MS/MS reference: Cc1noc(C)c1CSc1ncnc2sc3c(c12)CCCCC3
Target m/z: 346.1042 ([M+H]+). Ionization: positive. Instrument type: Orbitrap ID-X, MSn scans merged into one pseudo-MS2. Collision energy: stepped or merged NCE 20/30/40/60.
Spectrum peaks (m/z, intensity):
- +++ (over 30%): 237.0514
- ++ (5 to 30%): 346.1038; 156.9887; 155.9934; 110.0597; 68.0492; 43.0178
- + (up to 5%): 210.0405; 203.0637; 180.9887; 176.0528; 160.0340; 153.9778; 115.0541; 91.0541
